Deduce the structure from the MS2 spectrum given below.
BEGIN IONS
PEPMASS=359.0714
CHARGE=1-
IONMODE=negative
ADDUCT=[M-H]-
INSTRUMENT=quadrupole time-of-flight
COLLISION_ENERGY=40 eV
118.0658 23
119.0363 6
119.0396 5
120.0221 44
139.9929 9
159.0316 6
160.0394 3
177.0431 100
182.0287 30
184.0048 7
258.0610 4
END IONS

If [M-H]- is correct, the neutral compound is 359.0714 + 1.0073 = 360.0787 Da.
Formula: C17H16N2O5S, +1.9 ppm, RDBE 11 (one of 134 candidates at 10 ppm).
Fragments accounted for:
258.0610 C14H12NO2S-, loss of C3H3NO3
182.0287 C8H8NO2S-, loss of C9H7NO3
177.0431 C9H7NO3-, loss of C8H8NO2S
139.9929 C6H4O2S-, loss of C11H11N2O3
120.0221 C7H4O2-, loss of C10H11N2O3S
118.0658 C8H8N-, loss of C9H7NO5S
Portions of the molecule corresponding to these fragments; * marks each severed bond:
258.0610 *c1cccc(S(=O)(=O)N2CCc3ccccc32)c1
182.0287 *S(=O)(=O)N1CCc2ccccc21
177.0431 *c1cccc(C(=O)OCC(N)=O)c1
139.9929 *c1cccc(S(*)(=O)=O)c1
Everything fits carbamoylmethyl 3-(2,3-dihydro-1H-indole-1-sulfonyl)benzoate, C17H16N2O5S, SMILES NC(=O)COC(=O)c1cccc(S(=O)(=O)N2CCc3ccccc32)c1.
